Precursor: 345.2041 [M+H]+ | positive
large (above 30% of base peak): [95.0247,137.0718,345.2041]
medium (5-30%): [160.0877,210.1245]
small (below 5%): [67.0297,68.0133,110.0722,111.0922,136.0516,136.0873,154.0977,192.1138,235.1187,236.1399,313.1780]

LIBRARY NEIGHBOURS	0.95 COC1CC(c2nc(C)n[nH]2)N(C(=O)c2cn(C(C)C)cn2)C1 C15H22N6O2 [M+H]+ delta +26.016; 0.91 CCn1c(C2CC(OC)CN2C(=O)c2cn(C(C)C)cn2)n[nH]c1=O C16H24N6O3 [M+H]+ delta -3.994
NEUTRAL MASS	344.1961
FORMULA	C17H24N6O2
FRAGMENTS	236.1399 C12H18N3O2+; 210.1245 C10H16N3O2+; 160.0877 C9H10N3+; 137.0718 C7H9N2O+; 95.0247 C4H3N2O+
GROUPS	amide; methoxy; pyrrolidine; imidazole
SMILES	COC1CC(c2nc(C3CC3)n[nH]2)N(C(=O)c2cn(C(C)C)cn2)C1
INSTRUMENT	Bruker timsTOF Pro 2
COLLISION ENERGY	20/40/60 eV combined
CCS	187.0
